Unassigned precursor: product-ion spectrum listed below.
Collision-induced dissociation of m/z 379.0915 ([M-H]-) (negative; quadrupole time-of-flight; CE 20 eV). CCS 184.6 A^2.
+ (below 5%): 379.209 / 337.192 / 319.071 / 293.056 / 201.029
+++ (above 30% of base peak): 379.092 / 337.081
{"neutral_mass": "380.0984", "precursor_ion": "C18H14F3N2O4-", "fragments": "337.081 C16H12F3N2O3-; 319.071 C18H11N2O4-; 201.029 C8H4F3N2O-", "neutral_losses": "C2H2O (ketene) to 337.081", "formula": "C18H15F3N2O4", "rdbe": "11", "groups": "amide, benzene ring, trifluoromethyl", "smiles": "CC(=O)Nc1ccc(C(F)(F)F)cc1NC(=O)c1cccc2c1OCCO2"}
